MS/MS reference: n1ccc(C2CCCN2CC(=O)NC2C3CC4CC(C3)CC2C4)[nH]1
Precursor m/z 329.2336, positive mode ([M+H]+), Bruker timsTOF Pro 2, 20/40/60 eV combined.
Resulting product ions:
77.040; 3 | 79.055; 4 (C6H7+) | 81.046; 4 (C4H5N2+) | 93.071; 6 (C7H9+) | 94.067; 4 (C6H8N+) | 107.086; 5 (C8H11+) | 119.061; 2 (C7H7N2+) | 121.077; 34 (C7H9N2+) | 133.077; 5 (C8H9N2+) | 135.117; 33 (C10H15+) | 150.104; 74 (C8H12N3+) | 329.236; 100 (C19H29N4O+)
